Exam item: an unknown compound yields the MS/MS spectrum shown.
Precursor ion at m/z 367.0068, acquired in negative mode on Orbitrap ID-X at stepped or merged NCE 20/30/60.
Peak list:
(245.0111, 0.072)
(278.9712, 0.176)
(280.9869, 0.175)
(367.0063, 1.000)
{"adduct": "[M-H]-", "formula": "C16H14Cl2N2O2S", "smiles": "O=C(Nc1cccc(Cl)c1Cl)c1ccc(OC2CCSC2)nc1", "name": "N-(2,3-dichlorophenyl)-6-(thiolan-3-yloxy)pyridine-3-carboxamide"}
